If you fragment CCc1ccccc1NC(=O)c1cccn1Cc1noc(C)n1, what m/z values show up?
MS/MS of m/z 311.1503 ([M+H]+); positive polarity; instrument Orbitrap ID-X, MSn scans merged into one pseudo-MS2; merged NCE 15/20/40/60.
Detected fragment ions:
s [> 30 %]: m/z 69.0446,190.0611
m [5–30 %]: m/z 42.0339,78.0337,80.0493,105.0446,134.0236,162.0661,164.0818
w [≤ 5 %]: m/z 51.0229,53.0386,106.0286,130.0649,311.1494
